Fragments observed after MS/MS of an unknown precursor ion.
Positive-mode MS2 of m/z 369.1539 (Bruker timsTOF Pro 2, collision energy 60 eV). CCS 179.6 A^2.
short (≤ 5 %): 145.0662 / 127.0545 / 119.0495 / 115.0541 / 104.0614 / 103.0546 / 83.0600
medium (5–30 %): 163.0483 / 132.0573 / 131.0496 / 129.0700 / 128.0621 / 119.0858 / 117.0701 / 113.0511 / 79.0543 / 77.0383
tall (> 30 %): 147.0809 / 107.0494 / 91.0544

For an [M+H]+ ion, the uncharged species has mass 369.1539 - 1.0073 = 368.1466 Da.
Of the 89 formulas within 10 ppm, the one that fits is C17H19F3N4O2 (+1.7 ppm, RDBE 9).
MS2 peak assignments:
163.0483 C6H6F3N2+, loss of C11H14N2O2
147.0809 C10H11O+, loss of C7H9F3N4O
131.0496 C9H7O+, loss of C8H13F3N4O
129.0700 C10H9+, loss of C7H11F3N4O2
119.0858 C9H11+, loss of C8H9F3N4O2
117.0701 C9H9+, loss of C8H11F3N4O2
107.0494 C7H7O+, loss of C10H13F3N4O
91.0544 C7H7+, loss of C10H13F3N4O2; benzyl/tropylium
77.0383 C6H5+, loss of C11H15F3N4O2; phenyl
Taken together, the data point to Cn1cc(C(NC(=O)NC2CCCOc3ccccc32)C(F)(F)F)cn1 (C17H19F3N4O2).
